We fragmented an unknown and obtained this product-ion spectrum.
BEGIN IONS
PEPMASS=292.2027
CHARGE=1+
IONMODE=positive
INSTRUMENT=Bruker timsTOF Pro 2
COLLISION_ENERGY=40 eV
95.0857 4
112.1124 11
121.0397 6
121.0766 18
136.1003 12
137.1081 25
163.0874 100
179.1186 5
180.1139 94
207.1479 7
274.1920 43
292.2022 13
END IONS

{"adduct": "[M+H]+", "formula": "C16H25N3O2", "smiles": "CC(C)(O)C(NC(=O)c1cnc2n1CCCCC2)C1CC1"}
